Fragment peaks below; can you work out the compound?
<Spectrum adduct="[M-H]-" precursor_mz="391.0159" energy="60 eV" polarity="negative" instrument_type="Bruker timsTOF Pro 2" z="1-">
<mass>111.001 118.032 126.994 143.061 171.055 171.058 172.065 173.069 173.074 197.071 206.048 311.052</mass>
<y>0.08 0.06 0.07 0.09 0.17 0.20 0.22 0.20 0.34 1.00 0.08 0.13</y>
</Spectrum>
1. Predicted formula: C17H13ClN2O5S
2. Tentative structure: O=C(O)c1ccc(S(=O)(=O)Nc2ccc3oc(C4CC4)nc3c2)cc1Cl
